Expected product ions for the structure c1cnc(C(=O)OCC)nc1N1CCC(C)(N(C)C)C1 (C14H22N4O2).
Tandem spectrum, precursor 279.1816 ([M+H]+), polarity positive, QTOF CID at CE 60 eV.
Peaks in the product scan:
high [>30%]: [79.0288; 79.0540; 81.0447; 82.0652; 84.0809; 92.0498; 93.0448; 106.0405; 106.0655; 116.0497; 118.0655; 119.0605; 133.0755; 143.0605; 175.0982; 189.1126]
CCS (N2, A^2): 167.5
